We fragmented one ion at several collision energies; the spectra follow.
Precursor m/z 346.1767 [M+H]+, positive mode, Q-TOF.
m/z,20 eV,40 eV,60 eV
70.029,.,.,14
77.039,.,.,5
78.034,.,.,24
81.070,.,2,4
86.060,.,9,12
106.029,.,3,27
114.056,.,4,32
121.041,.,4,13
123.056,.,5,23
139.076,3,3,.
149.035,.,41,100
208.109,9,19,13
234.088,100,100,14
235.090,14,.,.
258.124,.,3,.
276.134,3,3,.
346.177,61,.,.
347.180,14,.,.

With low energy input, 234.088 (C11H12N3O3+) is the prominent product ion; with high energy input, 149.035 (C7H5N2O2+) is.
Question: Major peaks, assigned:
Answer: 234.088 C11H12N3O3+, 208.109 C10H14N3O2+, 149.035 C7H5N2O2+, 123.056 C6H7N2O+, 121.041 C6H5N2O+, 114.056 C5H8NO2+, 106.029 C6H4NO+, 86.060 C4H8NO+
Question: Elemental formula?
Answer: C18H23N3O4
Question: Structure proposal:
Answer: N1(C(=O)c2ccc(NC(=O)C3CCOC3C3CC3)nc2)CCOCC1
